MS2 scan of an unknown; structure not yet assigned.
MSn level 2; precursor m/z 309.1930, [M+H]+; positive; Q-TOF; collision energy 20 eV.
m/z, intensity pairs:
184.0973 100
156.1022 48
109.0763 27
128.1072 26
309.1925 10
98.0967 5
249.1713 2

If [M+H]+ is correct, the neutral compound is 309.1930 - 1.0073 = 308.1857 Da.
A 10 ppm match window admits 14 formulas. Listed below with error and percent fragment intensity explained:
C15H24N4O3 +2.9 ppm, 100%
C10H25ClN8O +5.6 ppm, 87%
C9H25N8O2P +6.2 ppm, 100%
Candidate C15H24N4O3 preferred (+2.9 ppm, RDBE 6); candidates such as C9H25N8O2P achieve the same coverage only with more heteroatom kinds.
Main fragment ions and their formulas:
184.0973 C9H14NO3+, loss of C6H11N3
156.1022 C8H14NO2+, loss of C7H11N3O
128.1072 C7H14NO+, loss of C8H11N3O2
109.0763 C6H9N2+, loss of C9H16N2O3
98.0967 C6H12N+, loss of C9H13N3O3
Candidate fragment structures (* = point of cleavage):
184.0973 *C(=O)CN1CCCCC(OC)C1=O
156.1022 *CN1CCCCC(OC)C1=O
109.0763 *Cc1cc(C)nn1C
Hit: N-[(1,3-dimethyl-1H-pyrazol-5-yl)methyl]-2-(3-methoxy-2-oxoazepan-1-yl)acetamide, C15H24N4O3, COC1CCCCN(CC(=O)NCc2cc(C)nn2C)C1=O
